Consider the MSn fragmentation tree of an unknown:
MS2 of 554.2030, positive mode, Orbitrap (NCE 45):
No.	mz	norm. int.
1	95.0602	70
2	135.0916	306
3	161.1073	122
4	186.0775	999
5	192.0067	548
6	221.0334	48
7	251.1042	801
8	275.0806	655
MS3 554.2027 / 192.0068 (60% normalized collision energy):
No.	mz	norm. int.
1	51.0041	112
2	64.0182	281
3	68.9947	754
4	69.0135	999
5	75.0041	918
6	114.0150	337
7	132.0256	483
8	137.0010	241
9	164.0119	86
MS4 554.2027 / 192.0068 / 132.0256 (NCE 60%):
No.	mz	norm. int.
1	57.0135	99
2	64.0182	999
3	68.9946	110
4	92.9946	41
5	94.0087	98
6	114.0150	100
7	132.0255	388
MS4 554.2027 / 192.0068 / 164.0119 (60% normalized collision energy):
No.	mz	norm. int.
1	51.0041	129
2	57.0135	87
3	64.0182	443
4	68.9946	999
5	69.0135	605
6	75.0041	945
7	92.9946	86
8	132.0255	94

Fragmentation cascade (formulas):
C26H24F4N9O+, minus C19H22N8 gives C7H2F4NO+, minus CO gives C6H2F4N+
What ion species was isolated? [M+H]+. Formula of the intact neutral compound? C26H23F4N9O. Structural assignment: N#CCC1(n2cc(-c3ncnc4[nH]ccc34)cn2)CN(C2CCN(C(=O)c3ccnc(C(F)(F)F)c3F)CC2)C1. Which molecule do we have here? Itacitinib.
